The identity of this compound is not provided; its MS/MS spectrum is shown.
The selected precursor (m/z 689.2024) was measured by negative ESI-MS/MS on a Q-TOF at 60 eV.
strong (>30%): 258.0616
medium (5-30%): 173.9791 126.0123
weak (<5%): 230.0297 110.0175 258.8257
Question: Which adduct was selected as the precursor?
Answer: [2M-H]-
Question: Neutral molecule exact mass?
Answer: 345.1046
Question: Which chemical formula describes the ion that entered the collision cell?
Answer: C30H39F2N2O10S2-
Question: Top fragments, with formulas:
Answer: 173.9791 C6H3FO3S-
Question: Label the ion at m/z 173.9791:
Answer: C6H3FO3S-
Question: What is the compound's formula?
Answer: C15H20FNO5S
Question: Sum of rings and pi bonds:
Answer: 6
Question: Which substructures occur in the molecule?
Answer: carboxylic acid, sulfonamide, benzene ring, aryl fluoride
Question: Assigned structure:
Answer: CN(C1CCC1)S(=O)(=O)c1ccc(OCCCC(=O)O)c(F)c1
